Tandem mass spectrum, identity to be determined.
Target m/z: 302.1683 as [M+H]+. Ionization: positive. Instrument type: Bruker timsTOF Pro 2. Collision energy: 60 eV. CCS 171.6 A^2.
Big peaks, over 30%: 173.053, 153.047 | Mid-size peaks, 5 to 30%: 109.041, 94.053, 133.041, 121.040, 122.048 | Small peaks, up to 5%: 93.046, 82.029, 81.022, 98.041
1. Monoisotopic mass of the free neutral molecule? 301.1602
2. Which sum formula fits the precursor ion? C14H22F2N3O2+
3. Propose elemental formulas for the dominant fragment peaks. 173.053 C7H7F2N2O+, 121.040 C6H5N2O+, 82.029 C4H4NO+
4. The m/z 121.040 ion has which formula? C6H5N2O+
5. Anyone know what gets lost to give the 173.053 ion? C7H15NO
6. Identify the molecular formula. C14H21F2N3O2
7. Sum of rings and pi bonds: 5
8. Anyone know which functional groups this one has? amide, pyrazole
9. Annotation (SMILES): Cc1nn(CC(F)F)cc1C(=O)NCC1CCC(C)(C)O1
